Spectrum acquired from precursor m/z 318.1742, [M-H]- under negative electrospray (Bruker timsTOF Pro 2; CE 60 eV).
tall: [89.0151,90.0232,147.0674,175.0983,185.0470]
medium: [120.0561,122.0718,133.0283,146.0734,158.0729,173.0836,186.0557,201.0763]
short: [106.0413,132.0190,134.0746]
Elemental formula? C16H22FN5O. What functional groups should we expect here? urea, pyridine, piperidine. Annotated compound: 3-fluoro-3-methyl-N-[3-(propan-2-yl)-[1,2,4]triazolo[4,3-a]pyridin-6-yl]piperidine-1-carboxamide. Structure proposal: CC(C)c1nnc2ccc(NC(=O)N3CCCC(C)(F)C3)cn12.
